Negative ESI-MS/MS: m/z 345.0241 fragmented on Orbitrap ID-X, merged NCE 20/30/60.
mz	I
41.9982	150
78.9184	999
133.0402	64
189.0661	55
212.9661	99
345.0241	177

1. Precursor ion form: [M-H]-
2. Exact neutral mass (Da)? 346.0317
3. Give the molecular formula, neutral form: C16H15BrN2O2
4. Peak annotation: 212.9661 C7H6BrN2O-; 189.0661 C10H9N2O2-; 133.0402 C7H5N2O-; 78.9184 Br-; 41.9982 CNO-
5. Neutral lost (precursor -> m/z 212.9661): C9H8O
6. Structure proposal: O=C(CCc1ccccc1)NNC(=O)c1ccccc1Br
